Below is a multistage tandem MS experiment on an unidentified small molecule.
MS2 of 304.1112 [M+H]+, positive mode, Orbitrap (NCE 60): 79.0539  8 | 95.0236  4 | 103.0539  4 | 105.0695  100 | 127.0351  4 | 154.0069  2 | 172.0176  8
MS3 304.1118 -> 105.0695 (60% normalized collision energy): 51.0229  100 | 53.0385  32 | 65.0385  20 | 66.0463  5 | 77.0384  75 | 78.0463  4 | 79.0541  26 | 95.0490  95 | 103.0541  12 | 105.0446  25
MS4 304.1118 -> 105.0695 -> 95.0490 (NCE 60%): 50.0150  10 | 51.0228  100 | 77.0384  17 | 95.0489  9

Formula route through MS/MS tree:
C15H18N3O2S+ -(C7H9N3O2S)-> C8H9+
Question: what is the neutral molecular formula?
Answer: C15H17N3O2S
Question: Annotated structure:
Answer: c1(CSc2ncc(C(=O)OCC)c(N)n2)ccc(C)cc1
